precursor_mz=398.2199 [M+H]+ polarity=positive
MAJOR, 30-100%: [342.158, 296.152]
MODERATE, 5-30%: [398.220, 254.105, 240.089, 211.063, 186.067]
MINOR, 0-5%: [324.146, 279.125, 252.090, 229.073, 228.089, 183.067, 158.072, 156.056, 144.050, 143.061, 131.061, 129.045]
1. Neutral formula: C21H27N5O3
2. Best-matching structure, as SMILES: CC(C)CC(Nc1nc2c(cnn2-c2ccccc2)c(=O)[nH]1)C(=O)OC(C)(C)C
3. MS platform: Bruker timsTOF Pro 2
4. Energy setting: 20/40/60 eV combined
5. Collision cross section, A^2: 204.4
